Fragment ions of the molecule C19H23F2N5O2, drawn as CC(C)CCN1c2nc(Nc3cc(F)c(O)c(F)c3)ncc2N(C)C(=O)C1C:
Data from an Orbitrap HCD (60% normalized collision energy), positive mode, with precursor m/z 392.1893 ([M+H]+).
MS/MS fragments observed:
above 30% of base peak: 322.1115
5-30%: 264.0695 278.0856 294.1168 306.0803 307.0883 320.0959 321.1037
